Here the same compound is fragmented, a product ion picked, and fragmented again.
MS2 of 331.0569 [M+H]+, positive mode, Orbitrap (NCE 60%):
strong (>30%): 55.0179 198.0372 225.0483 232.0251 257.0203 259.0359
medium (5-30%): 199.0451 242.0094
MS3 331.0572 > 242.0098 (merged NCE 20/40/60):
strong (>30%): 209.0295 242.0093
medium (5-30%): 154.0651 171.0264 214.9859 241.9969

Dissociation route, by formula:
C16H15N2O2S2+ -(C3H7NO2)-> C13H8NS2+
Q: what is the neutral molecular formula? C16H14N2O2S2
What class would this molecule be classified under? Thienopyrimidines
Putative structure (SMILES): Cc1ccc(-c2csc3ncnc(SCCC(=O)O)c23)cc1
Exam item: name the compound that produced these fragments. TTP 22
